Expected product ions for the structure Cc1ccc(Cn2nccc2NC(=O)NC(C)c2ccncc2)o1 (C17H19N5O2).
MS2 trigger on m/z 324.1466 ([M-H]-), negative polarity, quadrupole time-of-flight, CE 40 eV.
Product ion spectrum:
# ProductMz,RelativeIntensity %
82.0417,100
83.0505,3
90.0360,2
92.0258,8
106.0407,5
107.0615,4
108.0458,12
108.0570,4
110.0612,3
118.0413,9
132.0562,3
134.0719,10
135.0561,15
158.0723,4
159.0560,14
176.0825,12
CCS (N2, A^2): 182.4
